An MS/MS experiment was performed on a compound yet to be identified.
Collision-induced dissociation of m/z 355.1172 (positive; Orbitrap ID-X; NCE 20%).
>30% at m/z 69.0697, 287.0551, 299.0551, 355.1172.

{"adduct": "[M+H]+", "formula": "C20H18O6", "smiles": "CC(C)=CCc1cc(-c2coc3cc(O)cc(O)c3c2=O)cc(O)c1O", "name": "Glycyrrhisoflavone", "main_family": "Fabaceae"}
